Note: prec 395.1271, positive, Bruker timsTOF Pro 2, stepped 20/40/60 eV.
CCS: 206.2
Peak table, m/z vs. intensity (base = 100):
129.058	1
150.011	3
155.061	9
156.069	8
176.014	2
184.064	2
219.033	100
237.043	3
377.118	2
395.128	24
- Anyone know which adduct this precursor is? [M+H]+
- Best-fit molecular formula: C21H19ClN4O2
- Propose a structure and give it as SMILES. c1cc(Cl)cc(-n2nc(C(=O)Nc3ccc4c(c3)C(=O)N(C)CC4)cc2C)c1
